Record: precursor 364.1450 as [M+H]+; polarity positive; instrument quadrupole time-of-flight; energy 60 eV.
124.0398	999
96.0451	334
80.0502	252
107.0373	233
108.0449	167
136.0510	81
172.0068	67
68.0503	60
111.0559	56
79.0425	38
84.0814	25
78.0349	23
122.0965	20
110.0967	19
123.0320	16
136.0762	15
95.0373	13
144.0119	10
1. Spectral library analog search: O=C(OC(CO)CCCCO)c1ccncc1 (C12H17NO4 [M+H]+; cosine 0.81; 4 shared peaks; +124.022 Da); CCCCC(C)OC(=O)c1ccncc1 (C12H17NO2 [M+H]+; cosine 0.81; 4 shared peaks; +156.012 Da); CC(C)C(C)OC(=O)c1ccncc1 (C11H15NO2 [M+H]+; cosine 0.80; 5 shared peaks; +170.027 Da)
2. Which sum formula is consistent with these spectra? C16H21N5O3S
3. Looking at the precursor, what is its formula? C16H22N5O3S+
4. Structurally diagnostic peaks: 84.0814 = tetrahydropyridinium (piperidine type)
5. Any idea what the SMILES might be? Cc1nnccc1NC(=O)c1cc(S(=O)(=O)N2CCCCC2)cn1C
